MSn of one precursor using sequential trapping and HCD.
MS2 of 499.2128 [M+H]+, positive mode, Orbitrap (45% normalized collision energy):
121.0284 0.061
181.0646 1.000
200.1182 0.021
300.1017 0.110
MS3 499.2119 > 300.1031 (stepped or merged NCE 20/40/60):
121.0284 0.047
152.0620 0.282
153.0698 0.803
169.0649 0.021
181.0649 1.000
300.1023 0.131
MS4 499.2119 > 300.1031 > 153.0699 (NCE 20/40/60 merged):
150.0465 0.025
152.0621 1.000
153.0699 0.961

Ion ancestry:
C32H27N4O2+ -(C12H13N3)-> C20H14NO2+ -(C8H5NO2)-> C12H9+
{"formula": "C32H26N4O2", "name": "Conivaptan", "smiles": "c1cc(C(=O)N2CCc3[nH]c(C)nc3-c3ccccc32)ccc1NC(=O)c1ccccc1-c1ccccc1"}
